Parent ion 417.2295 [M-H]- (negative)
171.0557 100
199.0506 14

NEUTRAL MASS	418.2369
FORMULA	C25H30N4O2
PRECURSOR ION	C25H29N4O2-
FRAGMENTS	199.0506 C11H7N2O2-, 171.0557 C10H7N2O-
GROUPS	amide, tertiary amine, benzene ring, pyrimidine
SMILES	O=C(CCc1nc2ccccc2c(=O)[nH]1)N1CCCN(CCCc2ccccc2)CC1
INSTRUMENT	Orbitrap ID-X
COLLISION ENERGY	60% (normalized)
